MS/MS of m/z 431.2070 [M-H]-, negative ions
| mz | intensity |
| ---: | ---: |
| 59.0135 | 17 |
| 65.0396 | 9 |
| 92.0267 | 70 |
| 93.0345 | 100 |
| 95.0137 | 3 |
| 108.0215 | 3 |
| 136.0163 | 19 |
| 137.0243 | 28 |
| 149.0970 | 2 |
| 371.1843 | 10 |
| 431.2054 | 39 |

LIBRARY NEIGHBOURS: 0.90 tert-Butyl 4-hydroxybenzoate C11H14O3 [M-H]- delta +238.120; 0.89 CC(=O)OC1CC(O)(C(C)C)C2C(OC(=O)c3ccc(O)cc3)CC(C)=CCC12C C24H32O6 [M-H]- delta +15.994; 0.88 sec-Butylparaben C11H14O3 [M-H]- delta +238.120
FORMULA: C24H32O7
FRAGMENTS: 137.0243 C7H5O3-, 136.0163 C7H4O3-, 93.0345 C6H5O-, 92.0267 C6H4O-, 59.0135 C2H3O2-
GROUPS: ester; phenol; alcohol; benzene ring; epoxide
SMILES: CC(=O)OC1CC(O)(C(C)C)C2C(OC(=O)c3ccc(O)cc3)CC3(C)OC3CC12C
INSTRUMENT: Orbitrap ID-X, MSn scans merged into one pseudo-MS2
COLLISION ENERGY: merged NCE 20/40/45/60
